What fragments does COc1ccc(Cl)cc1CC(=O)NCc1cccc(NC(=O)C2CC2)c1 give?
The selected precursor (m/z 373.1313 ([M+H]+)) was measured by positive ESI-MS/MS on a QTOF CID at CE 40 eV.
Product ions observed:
strong (>30%): 174.0921 146.0608 146.0970
medium (5-30%): 132.0450 155.0264 132.0814 131.0732 106.0657 129.0704 156.0812 125.0157 91.0546 118.0652
weak (<5%): 131.0860 159.0683
